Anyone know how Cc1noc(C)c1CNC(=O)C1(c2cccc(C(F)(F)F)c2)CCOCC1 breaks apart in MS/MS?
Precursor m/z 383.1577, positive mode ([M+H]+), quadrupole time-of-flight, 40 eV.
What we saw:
68.050 <9> "C4H6N+" | 98.060 <51> "C5H8NO+" | 110.061 <100> "C6H8NO+" | 153.052 <3> | 159.042 <45> "C8H6F3+" | 171.042 <6> "C9H6F3+" | 173.022 <3> | 173.058 <24> "C9H8F3+" | 179.067 <10> | 185.058 <28> "C10H8F3+" | 191.067 <8> "C12H9F2+" | 199.073 <76> "C11H10F3+" | 201.090 <3> "C13H13O2+" | 209.077 <4> "C12H11F2O+" | 211.073 <16> "C12H10F3+" | 229.084 <49> "C12H12F3O+"
CCS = 180.0
